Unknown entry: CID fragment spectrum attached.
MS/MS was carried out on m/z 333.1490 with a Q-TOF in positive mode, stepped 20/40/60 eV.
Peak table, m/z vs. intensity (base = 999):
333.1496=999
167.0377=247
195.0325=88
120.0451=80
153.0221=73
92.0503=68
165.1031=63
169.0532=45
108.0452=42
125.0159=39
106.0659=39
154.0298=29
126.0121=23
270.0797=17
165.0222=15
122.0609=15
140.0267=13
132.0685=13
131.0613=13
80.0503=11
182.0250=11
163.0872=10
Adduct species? [M+H]+. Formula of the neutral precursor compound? C17H21ClN4O. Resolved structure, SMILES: CN(C)Cc1ccc(C(=O)Nc2cccc(Cl)c2N(C)C)cn1. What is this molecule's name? N-[3-chloro-2-(dimethylamino)phenyl]-6-[(dimethylamino)methyl]pyridine-3-carboxamide.
